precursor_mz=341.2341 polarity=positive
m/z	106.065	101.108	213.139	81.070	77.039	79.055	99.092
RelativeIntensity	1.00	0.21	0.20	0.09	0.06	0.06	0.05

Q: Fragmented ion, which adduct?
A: [M+H]+
Q: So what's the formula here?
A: C20H28N4O
Q: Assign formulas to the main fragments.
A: 213.139 C14H17N2+; 106.065 C7H8N+; 101.108 C5H13N2+; 81.070 C6H9+; 77.039 C6H5+
Q: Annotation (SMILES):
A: C(C(=O)N1CCN(C)CC1)c1ccc(NC2CCCC(C#N)C2)cc1
Q: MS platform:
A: Bruker timsTOF Pro 2
Q: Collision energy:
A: 60 eV
Q: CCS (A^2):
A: 179.0
